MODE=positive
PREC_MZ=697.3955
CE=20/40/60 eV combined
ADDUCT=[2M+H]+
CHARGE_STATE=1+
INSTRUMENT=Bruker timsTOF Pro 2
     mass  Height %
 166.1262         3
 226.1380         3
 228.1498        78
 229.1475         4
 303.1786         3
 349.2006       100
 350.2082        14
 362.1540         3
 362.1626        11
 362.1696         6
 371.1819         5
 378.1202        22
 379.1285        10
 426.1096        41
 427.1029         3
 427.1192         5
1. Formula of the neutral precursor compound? C21H24N4O
2. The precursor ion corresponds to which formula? C42H49N8O2+
3. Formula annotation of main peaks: 349.2006 C21H25N4O+, 228.1498 C14H18N3+
4. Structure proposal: Cc1cc(C)c(C(=O)N2CCc3c(ncn3CCc3ccccc3)C2)[nH]1
